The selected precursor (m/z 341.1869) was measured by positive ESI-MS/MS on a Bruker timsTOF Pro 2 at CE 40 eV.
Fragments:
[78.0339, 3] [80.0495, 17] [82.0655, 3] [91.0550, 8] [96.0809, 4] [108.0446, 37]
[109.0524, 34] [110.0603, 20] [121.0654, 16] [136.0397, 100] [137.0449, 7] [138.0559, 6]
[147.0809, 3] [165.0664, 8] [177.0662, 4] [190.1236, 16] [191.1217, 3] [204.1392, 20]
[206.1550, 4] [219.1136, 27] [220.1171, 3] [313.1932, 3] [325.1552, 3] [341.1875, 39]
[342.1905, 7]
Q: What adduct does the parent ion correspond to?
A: [M+H]+
Q: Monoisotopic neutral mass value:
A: 340.1787
Q: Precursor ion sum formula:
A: C20H25N2O3+
Q: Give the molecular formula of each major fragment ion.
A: 136.0397 C7H6NO2+; 109.0524 C6H7NO+; 108.0446 C6H6NO+
Q: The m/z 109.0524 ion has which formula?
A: C6H7NO+
Q: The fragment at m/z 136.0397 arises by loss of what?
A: C13H19NO
Q: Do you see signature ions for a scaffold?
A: 91.0550 = benzyl/tropylium
Q: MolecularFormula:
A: C20H24N2O3
Q: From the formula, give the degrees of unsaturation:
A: 10
Q: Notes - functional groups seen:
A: amide, methoxy, benzene ring, pyridine, piperidine
Q: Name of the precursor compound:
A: 4-{4-[(2-methoxyphenyl)methyl]piperidine-1-carbonyl}-1-methyl-1,2-dihydropyridin-2-one
Q: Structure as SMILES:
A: COc1ccccc1CC1CCN(C(=O)c2ccn(C)c(=O)c2)CC1
